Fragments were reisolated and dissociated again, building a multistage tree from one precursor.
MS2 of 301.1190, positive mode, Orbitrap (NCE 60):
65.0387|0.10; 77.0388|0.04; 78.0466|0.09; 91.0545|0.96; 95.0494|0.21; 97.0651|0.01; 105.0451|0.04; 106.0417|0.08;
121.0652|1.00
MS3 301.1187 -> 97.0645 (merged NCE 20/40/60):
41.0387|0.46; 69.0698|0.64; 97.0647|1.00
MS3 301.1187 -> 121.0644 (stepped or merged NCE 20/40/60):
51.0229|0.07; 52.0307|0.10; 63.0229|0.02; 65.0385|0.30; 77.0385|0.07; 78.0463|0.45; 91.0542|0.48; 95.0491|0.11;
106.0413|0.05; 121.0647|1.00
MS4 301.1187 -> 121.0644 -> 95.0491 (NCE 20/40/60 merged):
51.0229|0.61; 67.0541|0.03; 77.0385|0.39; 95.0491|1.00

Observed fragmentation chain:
C16H17N2O4+ -(C8H8N2O3)-> C8H9O+ -(C2H2)-> C6H7O+
adduct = [M+H]+
formula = C16H16N2O4
smiles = COc1cccc(CN(C)C(=O)c2ccc(C(=O)O)cn2)c1
